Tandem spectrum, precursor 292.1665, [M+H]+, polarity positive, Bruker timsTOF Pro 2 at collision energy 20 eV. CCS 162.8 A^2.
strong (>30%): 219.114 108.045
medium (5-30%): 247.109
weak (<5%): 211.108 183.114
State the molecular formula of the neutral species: C15H21N3O3. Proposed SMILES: CN(C)C(=O)C1CC2OCCC2N1C(=O)c1cccn1C.
